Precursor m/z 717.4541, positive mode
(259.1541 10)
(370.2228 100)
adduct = [2M+Na]+
formula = C18H29N5O2
fragments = 259.1541 C12H20N4NaO+
rdbe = 7
smiles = CN(Cc1cnn(C)c1)C(=O)C1CCCN(C(=O)NC2CCCC2)C1
name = N1-cyclopentyl-N3-methyl-N3-[(1-methyl-1H-pyrazol-4-yl)methyl]piperidine-1,3-dicarboxamide
instrument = Bruker timsTOF Pro 2
collision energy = 60 eV
ccs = 264.7
